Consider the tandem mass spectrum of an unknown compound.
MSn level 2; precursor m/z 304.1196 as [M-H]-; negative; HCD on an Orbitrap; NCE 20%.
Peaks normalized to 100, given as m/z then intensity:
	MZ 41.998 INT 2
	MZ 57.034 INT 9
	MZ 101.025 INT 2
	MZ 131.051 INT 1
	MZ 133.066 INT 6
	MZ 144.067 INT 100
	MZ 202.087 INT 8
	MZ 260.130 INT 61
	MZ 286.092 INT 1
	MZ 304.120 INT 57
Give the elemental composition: C16H19NO5. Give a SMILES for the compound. O=C(O)CC1COCCN1C(=O)C1OCCc2ccccc21.
